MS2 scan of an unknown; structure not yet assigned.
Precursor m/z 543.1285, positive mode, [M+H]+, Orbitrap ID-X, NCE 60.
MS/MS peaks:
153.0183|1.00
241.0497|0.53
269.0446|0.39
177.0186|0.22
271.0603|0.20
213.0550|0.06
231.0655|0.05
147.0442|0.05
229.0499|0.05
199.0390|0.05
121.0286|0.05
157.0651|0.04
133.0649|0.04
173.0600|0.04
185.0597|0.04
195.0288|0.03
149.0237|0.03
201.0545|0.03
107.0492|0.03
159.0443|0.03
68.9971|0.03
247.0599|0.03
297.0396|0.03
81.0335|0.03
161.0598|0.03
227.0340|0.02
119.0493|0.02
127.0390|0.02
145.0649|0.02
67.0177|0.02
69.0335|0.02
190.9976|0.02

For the [M+H]+ case the neutral comes to 543.1285 - 1.0073 = 542.1212 Da.
Got 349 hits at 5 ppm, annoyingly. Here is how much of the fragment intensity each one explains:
C30H22O10 -0.1 ppm, 100%
C26H18F4N4O5 -0.2 ppm, 100%
C24H15FN10O5 +0.2 ppm, 100%
C28H24F2O7S +0.3 ppm, 100%
Rather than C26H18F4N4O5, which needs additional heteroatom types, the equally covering C30H22O10 is selected (-0.1 ppm, RDBE 20).
Peak-by-peak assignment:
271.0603 C15H11O5+, loss of C15H12O5
269.0446 C15H9O5+, loss of C15H14O5
241.0497 C14H9O4+, loss of C16H14O6
231.0655 C13H11O4+, loss of C17H12O6
229.0499 C13H9O4+, loss of C17H14O6
213.0550 C13H9O3+, loss of C17H14O7
177.0186 C9H5O4+, loss of C21H18O6
153.0183 C7H5O4+, loss of C23H18O6
147.0442 C9H7O2+, loss of C21H16O8
Cleaved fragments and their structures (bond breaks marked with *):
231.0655 *c1c(O)cc(O)cc1OC(*)c1ccc(O)cc1
229.0499 *c1c(O)cc(O)cc1OC(*)c1ccc(O)cc1
153.0183 *Oc1cc(O)cc(O)c1C(*)=O
147.0442 *C(=O)CC(*)c1ccc(O)cc1
Compound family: Flavonoids / Biflavonoids and polyflavonoids
Answer: C30H22O10, O=C1CC(c2ccc(O)cc2)Oc2c1c(O)cc(O)c2C1C(=O)c2c(O)cc(O)cc2OC1c1ccc(O)cc1
